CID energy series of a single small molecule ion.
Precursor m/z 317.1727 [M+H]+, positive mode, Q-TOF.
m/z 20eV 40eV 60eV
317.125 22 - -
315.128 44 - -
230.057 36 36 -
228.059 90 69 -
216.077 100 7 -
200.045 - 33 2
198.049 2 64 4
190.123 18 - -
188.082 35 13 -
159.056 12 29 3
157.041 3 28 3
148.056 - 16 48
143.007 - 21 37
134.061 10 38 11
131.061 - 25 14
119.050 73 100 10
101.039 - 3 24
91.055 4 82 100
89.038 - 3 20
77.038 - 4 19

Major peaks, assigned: 190.123 C12H16NO+; 159.056 C9H7N2O+; 157.041 C9H5N2O+; 134.061 C8H8NO+; 131.061 C8H7N2+; 119.050 C8H7O+; 101.039 C8H5+; 91.055 C7H7+. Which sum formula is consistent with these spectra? C15H20N6O2. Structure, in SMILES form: CCC(C)NC(=O)c1cccc(CNC(=O)Cn2cnnn2)c1.
